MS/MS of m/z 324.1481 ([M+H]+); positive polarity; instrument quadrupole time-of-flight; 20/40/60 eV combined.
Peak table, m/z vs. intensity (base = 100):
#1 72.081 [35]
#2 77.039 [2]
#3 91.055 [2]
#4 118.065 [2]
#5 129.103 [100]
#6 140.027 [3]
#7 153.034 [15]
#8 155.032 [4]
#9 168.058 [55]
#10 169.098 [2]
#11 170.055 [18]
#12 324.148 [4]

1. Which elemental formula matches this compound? C16H22ClN3O2
2. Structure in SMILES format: CCc1ccc(NCC(=O)NCC(=O)N2CCCC2)cc1Cl
